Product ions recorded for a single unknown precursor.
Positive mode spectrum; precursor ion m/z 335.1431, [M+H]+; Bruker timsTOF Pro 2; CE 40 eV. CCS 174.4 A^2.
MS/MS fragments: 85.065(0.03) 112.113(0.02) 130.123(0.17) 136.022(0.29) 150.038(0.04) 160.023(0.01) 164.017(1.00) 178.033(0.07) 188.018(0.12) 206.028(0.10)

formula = C17H22N2O3S
name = N-ethyl-2-(3-oxo-3,4-dihydro-2H-1,4-benzothiazin-2-yl)-N-[(oxolan-2-yl)methyl]acetamide
smiles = c12ccccc1NC(=O)C(CC(=O)N(CC)CC1CCCO1)S2
